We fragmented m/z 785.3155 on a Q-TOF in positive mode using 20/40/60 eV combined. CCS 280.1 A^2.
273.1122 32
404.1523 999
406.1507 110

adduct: [2M+Na]+
neutral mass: 381.1623
formula: C20H23N5OS
fragments: 404.1523 C20H23N5NaOS+
